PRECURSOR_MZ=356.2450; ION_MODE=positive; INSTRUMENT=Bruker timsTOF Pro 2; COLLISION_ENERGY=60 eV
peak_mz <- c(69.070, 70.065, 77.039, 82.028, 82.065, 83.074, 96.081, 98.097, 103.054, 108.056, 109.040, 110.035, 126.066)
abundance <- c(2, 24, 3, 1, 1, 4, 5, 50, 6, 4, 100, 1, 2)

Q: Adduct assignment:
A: [M+H]+
Q: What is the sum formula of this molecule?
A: C20H29N5O
Q: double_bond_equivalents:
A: 9
Q: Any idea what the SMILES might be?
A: c1ccc(C(CN(C)C2CCN(C)CC2)NC(=O)c2cnn(C)c2)cc1
Q: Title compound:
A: 1-methyl-N-{2-[methyl(1-methylpiperidin-4-yl)amino]-1-phenylethyl}-1H-pyrazole-4-carboxamide
